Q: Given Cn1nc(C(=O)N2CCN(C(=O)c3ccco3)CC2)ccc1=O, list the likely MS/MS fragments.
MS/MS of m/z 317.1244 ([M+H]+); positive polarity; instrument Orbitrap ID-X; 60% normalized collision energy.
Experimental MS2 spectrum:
53.0386:104 95.0127:999 109.0284:91 109.0396:71 137.0348:131 155.0453:242 176.0438:167 230.0911:179
